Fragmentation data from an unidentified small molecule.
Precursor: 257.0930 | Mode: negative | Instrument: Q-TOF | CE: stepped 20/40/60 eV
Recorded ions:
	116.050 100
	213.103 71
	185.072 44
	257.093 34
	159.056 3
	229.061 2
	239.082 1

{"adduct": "[M-H]-", "neutral_mass": "258.1004", "precursor_ion": "C14H13N2O3-", "fragments": "213.103 C13H13N2O-, 185.072 C11H9N2O-, 159.056 C9H7N2O-, 116.050 C8H6N-", "neutral_losses": "CO2 (carbon dioxide) to 213.103", "formula": "C14H14N2O3", "rdbe": "9", "groups": "carboxylic acid; amide; benzene ring; indole", "smiles": "O=C(NC1(C(=O)O)CCC1)c1cc2ccccc2[nH]1", "name": "1-(1H-indole-2-amido)cyclobutane-1-carboxylic acid"}
